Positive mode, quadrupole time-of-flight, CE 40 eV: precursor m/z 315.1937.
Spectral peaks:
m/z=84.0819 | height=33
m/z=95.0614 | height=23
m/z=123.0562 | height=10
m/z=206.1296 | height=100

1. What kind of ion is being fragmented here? [M+H]+
2. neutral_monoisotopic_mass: 314.1855
3. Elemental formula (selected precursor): C16H23N6O+
4. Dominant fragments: 206.1296 C11H16N3O+; 123.0562 C6H7N2O+; 95.0614 C5H7N2+; 84.0819 C5H10N+
5. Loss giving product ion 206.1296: C5H7N3
6. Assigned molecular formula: C16H22N6O
7. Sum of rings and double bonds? 9
8. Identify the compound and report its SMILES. C1CCN(C(=O)Cc2ccn(C)n2)C1Cn1cc(C2CC2)nn1
